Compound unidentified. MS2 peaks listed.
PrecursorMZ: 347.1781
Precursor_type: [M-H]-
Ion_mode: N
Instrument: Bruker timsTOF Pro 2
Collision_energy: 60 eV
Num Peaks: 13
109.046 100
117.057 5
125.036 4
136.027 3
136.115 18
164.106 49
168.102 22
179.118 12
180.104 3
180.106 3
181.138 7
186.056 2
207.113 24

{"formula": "C19H25FN2O3", "smiles": "C(C(=O)NCCc1ccc(F)cc1)N1C(C(=O)O)CC2CCCCC21"}
